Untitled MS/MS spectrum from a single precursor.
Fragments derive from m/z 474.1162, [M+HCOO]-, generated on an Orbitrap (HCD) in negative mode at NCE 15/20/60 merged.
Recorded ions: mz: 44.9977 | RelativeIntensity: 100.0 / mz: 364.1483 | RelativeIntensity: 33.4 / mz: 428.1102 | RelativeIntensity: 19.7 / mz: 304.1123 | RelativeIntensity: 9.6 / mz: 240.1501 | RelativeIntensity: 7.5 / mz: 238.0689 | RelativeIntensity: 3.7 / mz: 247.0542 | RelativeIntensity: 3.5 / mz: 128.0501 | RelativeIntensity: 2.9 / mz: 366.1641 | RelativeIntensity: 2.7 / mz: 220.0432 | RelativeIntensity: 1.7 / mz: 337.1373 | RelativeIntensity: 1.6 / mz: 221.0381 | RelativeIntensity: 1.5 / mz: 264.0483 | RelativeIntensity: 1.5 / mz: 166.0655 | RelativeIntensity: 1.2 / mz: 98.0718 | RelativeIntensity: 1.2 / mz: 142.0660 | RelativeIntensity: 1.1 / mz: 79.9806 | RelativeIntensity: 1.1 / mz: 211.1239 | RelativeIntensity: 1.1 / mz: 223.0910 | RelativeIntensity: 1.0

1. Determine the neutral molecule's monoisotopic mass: 429.1181
2. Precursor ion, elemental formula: C22H24N3O5S2-
3. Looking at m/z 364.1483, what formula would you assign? C21H22N3OS-
4. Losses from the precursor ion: CH2O2 (formic acid from the adduct) to 428.1102
5. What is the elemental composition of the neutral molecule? C21H23N3O3S2
6. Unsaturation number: 12
7. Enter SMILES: CC1=C(c2ccccc2)S(=O)(=O)N=C1N1CCCN(C(=O)Cc2cccs2)CC1
8. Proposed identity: 1-[4-(4-METHYL-1,1-DIOXIDO-5-PHENYL-3-ISOTHIAZOLYL)-1,4-DIAZEPAN-1-YL]-2-(2-THIENYL)ETHANONE
